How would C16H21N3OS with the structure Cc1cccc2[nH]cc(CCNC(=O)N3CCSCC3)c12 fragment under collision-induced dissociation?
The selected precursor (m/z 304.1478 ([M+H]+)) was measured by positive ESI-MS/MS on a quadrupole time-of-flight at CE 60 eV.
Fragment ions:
> 70.0284 4.8 (C3H4NO+)
> 76.0214 20.4 (C2H6NS+)
> 87.0259 3.0 (C4H7S+)
> 90.0462 2.2
> 91.0540 6.4
> 104.0531 16.4 (C4H10NS+)
> 115.0544 11.0 (C9H7+)
> 116.0618 7.6
> 117.0594 8.8
> 129.0696 2.4 (C10H9+)
> 130.0324 3.0 (C5H8NOS+)
> 130.0658 5.6 (C9H8N+)
> 131.0730 4.9 (C9H9N+)
> 131.0861 4.4
> 141.0713 2.7 (C11H9+)
> 142.0651 9.9 (C10H8N+)
> 143.0732 100.0 (C10H9N+)
> 156.0812 4.6 (C11H10N+)
> 157.0885 9.9 (C11H11N+)
> 158.0967 25.7 (C11H12N+)
CCS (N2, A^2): 166.1
